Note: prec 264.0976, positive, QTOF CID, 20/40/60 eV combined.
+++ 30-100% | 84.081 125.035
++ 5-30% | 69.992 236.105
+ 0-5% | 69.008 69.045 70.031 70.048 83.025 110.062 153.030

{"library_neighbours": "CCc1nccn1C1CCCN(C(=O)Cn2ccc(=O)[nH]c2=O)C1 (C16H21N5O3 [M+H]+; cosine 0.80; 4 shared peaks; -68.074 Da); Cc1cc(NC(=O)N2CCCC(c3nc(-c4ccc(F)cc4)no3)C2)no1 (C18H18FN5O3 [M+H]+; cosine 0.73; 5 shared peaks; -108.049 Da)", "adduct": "[M+H-CH3OH]+", "formula": "C13H17N3O5", "rdbe": "7", "groups": "ester; amide; methoxy; piperidine", "smiles": "COC(=O)C1CCCCN1C(=O)C(=O)Nc1cc(C)on1"}
